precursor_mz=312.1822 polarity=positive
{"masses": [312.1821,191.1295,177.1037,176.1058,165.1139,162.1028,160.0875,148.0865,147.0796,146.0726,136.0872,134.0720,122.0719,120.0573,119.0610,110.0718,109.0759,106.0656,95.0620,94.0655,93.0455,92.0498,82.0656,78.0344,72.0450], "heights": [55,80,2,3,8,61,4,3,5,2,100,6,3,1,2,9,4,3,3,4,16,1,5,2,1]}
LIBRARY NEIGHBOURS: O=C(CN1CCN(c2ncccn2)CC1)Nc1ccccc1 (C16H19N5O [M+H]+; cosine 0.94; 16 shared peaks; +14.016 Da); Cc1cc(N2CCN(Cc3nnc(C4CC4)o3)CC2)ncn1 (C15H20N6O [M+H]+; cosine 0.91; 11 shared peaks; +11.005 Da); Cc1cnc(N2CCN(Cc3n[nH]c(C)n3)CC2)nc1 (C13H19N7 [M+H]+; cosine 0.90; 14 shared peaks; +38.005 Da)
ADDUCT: [M+H]+
NEUTRAL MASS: 311.1746
FORMULA: C17H21N5O
FRAGMENTS: 191.1295 C10H15N4+; 162.1028 C9H12N3+; 136.0872 C7H10N3+
GROUPS: amide, tertiary amine, benzene ring, piperazine, pyrimidine
SMILES: N1(c2nccc(C)n2)CCN(CC(=O)Nc2ccccc2)CC1
INSTRUMENT: Bruker timsTOF Pro 2
COLLISION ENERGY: 20/40/60 eV combined
CCS: 182.0
